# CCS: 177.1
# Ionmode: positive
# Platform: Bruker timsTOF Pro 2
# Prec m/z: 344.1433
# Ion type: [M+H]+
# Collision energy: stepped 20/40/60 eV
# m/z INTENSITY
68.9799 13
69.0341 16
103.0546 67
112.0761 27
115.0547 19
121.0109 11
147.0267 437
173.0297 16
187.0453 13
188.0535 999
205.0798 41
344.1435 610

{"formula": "C18H21N3O2S", "fragments": "205.0798 C11H13N2S+; 188.0535 C11H10NS+", "smiles": "Cc1nc(-c2cccc(CNC(=O)C3CC(C)CC(=O)N3)c2)cs1"}
